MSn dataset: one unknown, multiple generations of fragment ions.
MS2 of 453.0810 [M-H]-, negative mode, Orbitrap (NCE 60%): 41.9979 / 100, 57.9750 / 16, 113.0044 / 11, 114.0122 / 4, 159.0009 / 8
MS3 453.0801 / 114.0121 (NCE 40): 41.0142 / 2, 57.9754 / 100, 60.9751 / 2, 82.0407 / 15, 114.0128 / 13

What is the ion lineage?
C20H17N6O3S2-, minus C12H15N6O2S2 gives C8H2O-
Question: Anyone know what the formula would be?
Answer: C20H18N6O3S2
Question: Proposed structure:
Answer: COc1cccc(OC)c1C(=O)NC(=S)Nc1cccc(-c2nn3c(C)nnc3s2)c1
